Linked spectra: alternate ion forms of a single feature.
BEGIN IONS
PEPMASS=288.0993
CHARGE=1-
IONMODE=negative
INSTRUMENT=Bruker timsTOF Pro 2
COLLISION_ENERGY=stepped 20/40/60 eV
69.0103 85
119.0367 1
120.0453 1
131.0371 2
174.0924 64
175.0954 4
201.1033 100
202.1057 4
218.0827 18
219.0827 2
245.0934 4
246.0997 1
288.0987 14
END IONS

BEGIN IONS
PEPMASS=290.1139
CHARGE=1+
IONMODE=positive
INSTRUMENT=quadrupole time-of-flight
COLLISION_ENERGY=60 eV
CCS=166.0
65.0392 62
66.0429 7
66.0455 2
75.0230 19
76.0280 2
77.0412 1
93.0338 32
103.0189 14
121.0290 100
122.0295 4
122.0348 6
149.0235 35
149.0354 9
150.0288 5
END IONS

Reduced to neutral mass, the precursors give 289.1066 from 288.0993 as [M-H]-; 289.1066 from 290.1139 as [M+H]+.
Formula	C14H15N3O4
Fragments	from the [M+H]+ precursor, 149.0235 C8H5O3+; 121.0290 C7H5O2+; 103.0189 C7H3O+; 93.0338 C6H5O+; 75.0230 C6H3+
Name	4-{[2-methyl-1-(1,2,4-oxadiazol-3-yl)propyl]carbamoyl}benzoic acid
Smiles	c1cc(C(=O)O)ccc1C(=O)NC(c1ncon1)C(C)C
